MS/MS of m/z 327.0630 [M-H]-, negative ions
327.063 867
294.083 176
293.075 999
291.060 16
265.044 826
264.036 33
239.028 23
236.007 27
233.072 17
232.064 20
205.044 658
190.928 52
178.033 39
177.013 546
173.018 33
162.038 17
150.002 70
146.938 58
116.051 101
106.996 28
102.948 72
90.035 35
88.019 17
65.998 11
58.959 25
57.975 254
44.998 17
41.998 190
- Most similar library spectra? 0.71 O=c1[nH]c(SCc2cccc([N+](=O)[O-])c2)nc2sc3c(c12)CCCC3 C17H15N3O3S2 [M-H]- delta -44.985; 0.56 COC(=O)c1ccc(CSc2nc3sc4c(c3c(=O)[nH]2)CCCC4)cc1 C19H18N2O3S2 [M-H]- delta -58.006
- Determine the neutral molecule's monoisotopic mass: 328.0704
- Formulas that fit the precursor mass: C17H16N2OS2 (-0.4 ppm), C17H8N6O2 (-1.8 ppm), C11H13ClF4N4O (-3.4 ppm); 46 CHNOPSFCl formulas within 5 ppm
- Formula: C17H16N2OS2
- Major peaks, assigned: 205.044 C10H9N2OS-, 177.013 C8H5N2OS-, 173.018 C9H5N2S-, 41.998 CNO-
- Which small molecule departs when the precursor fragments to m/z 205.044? C7H6S
- Which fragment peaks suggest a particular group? 41.998 = cyanate
- Any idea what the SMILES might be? O=c1[nH]c(SCc2ccccc2)nc2sc3c(c12)CCCC3
- Which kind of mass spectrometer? Orbitrap ID-X, MSn scans merged into one pseudo-MS2
- Energy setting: NCE 20/40/45/60 merged
